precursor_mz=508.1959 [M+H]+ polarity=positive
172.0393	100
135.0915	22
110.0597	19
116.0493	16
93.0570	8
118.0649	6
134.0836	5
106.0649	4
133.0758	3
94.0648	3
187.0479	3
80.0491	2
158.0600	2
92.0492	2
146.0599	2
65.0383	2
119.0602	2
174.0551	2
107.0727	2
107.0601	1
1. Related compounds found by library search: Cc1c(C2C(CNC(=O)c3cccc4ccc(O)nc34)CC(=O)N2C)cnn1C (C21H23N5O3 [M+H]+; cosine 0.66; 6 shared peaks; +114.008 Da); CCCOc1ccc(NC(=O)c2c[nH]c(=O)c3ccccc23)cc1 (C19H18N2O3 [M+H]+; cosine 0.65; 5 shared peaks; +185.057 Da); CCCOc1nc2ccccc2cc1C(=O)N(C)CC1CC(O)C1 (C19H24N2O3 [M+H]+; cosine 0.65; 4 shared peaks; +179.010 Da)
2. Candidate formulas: C27H24F3N5O2 (+0.8 ppm), C25H29N7OS2 (+2.2 ppm), C26H28F3NO6 (+3.5 ppm), C21H26F5N5O4 (-3.7 ppm), C13H31Cl2F4N9O3 (+4.6 ppm); 154 CHNOPSFCl formulas within 5 ppm
3. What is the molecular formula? C27H24F3N5O2
4. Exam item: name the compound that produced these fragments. SPHINX31
5. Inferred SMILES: O=C(Nc1cc(C(F)(F)F)ccc1N1CCN(Cc2ccccn2)CC1)c1ccc(-c2ccncc2)o1
6. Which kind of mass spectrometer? Orbitrap ID-X
7. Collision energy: NCE 60
